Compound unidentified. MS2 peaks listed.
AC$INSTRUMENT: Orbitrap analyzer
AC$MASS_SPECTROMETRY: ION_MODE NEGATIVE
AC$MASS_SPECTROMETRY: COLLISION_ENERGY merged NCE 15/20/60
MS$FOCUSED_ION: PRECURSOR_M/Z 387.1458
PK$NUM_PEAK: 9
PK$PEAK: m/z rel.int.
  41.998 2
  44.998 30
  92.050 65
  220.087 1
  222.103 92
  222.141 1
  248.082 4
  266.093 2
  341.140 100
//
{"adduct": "[M+HCOO]-", "formula": "C21H18N4O", "smiles": "Cc1ccn2cc(-c3cccc(NC(=O)Nc4ccccc4)c3)nc2c1"}
